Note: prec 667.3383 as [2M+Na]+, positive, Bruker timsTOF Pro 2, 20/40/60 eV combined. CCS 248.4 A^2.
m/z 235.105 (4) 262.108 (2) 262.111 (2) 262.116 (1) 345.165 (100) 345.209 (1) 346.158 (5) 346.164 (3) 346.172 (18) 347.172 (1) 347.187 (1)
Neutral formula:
C14H22N6O3
Assign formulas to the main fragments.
345.165 C14H22N6NaO3+; 235.105 C10H16N2NaO3+
Present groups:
urea; morpholine
Predicted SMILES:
CC1CN(C(=O)NCc2nnnn2C2CC2)CC2(CCOC2)O1
